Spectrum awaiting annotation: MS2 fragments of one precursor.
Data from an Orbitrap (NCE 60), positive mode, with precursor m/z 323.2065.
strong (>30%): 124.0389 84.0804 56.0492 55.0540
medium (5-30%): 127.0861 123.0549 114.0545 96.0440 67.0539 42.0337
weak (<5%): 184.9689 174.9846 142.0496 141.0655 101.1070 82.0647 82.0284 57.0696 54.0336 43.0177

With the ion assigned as [M+H]+, the free molecule has mass 323.2065 - 1.0073 = 322.1992.
My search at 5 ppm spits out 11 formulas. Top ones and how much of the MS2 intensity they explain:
C10H27N8O2P -0.7 ppm, 77%
C11H27ClN8O -1.3 ppm, 84%
C16H26N4O3 -3.9 ppm, 99%
C12H22N10O +4.4 ppm, 79%
Best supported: C16H26N4O3, mass error -3.9 ppm, RDBE 6.
Main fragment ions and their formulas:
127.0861 C6H11N2O+, loss of C10H16N2O2
124.0389 C6H6NO2+, loss of C10H21N3O
123.0549 C6H7N2O+, loss of C10H20N2O2
84.0804 C5H10N+, loss of C11H17N3O3; tetrahydropyridinium (piperidine type)
67.0539 C5H7+, loss of C11H20N4O3
56.0492 C3H6N+, loss of C13H21N3O3
55.0540 C4H7+, loss of C12H20N4O3
It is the C16H26N4O3 compound drawn as Cc1cc(CC(=O)NC2CCN(C(=O)NC(C)(C)C)CC2)no1.
